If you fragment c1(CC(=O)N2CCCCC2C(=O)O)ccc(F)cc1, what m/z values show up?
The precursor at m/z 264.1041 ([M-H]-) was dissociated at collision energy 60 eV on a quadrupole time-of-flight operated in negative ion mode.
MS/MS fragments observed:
#mz;I;Ion
128.071;100;C6H10NO2-
135.025;43;C8H4FO-
CCS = 162.6
